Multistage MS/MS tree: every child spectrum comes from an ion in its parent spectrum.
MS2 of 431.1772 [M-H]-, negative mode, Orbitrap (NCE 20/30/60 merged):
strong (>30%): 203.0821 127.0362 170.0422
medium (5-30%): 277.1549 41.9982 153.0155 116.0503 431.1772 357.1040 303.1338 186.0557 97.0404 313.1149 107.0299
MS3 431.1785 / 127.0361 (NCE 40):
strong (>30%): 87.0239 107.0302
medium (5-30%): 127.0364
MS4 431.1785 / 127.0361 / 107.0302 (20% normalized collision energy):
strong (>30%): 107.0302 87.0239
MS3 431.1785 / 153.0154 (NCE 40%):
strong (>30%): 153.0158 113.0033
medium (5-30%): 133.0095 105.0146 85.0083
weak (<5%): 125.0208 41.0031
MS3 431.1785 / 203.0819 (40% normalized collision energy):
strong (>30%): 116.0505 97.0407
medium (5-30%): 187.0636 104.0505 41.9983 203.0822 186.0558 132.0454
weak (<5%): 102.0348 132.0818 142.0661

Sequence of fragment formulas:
C23H25F2N2O4-, minus C16H20N2O4 gives C7H5F2-, minus FH gives C7H4F-
C23H25F2N2O4-, minus C15H22N2O3 gives C8H3F2O-
C23H25F2N2O4-, minus C12H14F2O2 gives C11H11N2O2-
Molecular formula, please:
C23H26F2N2O4
Which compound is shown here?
dapt
2D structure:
C(=O)(OC(C)(C)C)C(NC(=O)C(C)NC(=O)Cc1cc(F)cc(F)c1)c1ccccc1
